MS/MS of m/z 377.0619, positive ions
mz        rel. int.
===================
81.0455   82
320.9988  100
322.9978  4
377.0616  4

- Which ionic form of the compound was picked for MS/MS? [M+H]+
- Neutral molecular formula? C16H17BrN4O2
- Peak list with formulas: 320.9988 C12H10BrN4O2+, 81.0455 C4H5N2+
- What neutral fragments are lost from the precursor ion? C4H8 (butene) to 320.9988
- Resolved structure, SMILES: CC(C)(C)n1cc(Cn2c(-c3cccc(Br)c3)noc2=O)cn1
- MS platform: Bruker timsTOF Pro 2
- CE: 20 eV
- CCS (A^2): 184.0
